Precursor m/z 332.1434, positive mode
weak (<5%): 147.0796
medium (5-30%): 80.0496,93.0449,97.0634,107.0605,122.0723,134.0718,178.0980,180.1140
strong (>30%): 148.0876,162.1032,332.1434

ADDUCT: [M+H]+
NEUTRAL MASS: 331.1354
FORMULA: C17H21N3O2S
SMILES: c1cc(C)cc(C)c1S(=O)(=O)Cc1nnc(C2CC2)n1C1CC1
INSTRUMENT: Bruker timsTOF Pro 2
COLLISION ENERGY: stepped 20/40/60 eV
CCS: 176.7
